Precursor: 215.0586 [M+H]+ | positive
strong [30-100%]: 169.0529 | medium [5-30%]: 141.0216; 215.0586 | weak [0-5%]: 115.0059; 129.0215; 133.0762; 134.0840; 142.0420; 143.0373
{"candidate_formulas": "C9H11ClN2O2 (+2.0 ppm), C5H12FN2O4P (-2.6 ppm), C8H11N2O3P (+2.8 ppm), C6H12ClFN2O3 (-3.4 ppm); 5 CHNOPSFCl formulas within 5 ppm", "formula": "C9H11ClN2O2", "fragments": "169.0529 C8H10ClN2+; 141.0216 C6H6ClN2+; 115.0059 C4H4ClN2+", "neutral_losses": "CH2O2 (formic acid (or H2O + CO)) to 169.0529", "rdbe": "5", "smiles": "CC(C(=O)O)n1cc(Cl)c(C2CC2)n1", "instrument": "Orbitrap ID-X", "collision_energy": "30% (normalized)"}
